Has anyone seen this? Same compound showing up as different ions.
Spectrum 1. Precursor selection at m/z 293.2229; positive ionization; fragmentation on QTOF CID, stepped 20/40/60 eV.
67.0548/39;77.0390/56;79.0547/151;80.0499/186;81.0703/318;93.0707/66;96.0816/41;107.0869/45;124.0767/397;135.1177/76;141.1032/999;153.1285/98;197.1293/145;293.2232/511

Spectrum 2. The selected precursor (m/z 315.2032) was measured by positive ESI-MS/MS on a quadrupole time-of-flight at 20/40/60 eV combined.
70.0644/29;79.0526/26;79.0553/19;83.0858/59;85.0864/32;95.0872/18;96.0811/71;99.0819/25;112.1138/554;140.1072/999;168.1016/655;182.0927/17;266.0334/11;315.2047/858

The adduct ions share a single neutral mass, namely 292.2156 from 293.2229 as [M+H]+; 292.2140 from 315.2032 as [M+Na]+.
{"formula": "C17H28N2O2", "fragments": "from the [M+Na]+ precursor, 168.1016 C9H14NO2+; 140.1072 C8H14NO+; 112.1138 C7H14N+; 96.0811 C6H10N+; 83.0858 C6H11+", "smiles": "O=C(NC1CCOC2(CCCCC2)C1)N1CC2CCC1C2"}
